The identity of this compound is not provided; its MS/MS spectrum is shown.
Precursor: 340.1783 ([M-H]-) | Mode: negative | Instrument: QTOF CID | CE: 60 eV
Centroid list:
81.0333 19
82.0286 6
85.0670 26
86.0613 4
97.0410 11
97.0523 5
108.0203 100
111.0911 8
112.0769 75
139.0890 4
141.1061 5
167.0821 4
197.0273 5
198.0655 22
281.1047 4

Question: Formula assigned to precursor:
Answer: C18H22N5O2-
Question: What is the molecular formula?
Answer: C18H23N5O2
Question: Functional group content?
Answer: lactam; urea; benzene ring; piperazine; pyrazole
Question: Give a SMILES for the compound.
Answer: CC(C)C1C(=O)NCCN1C(=O)Nc1ccn(Cc2ccccc2)n1
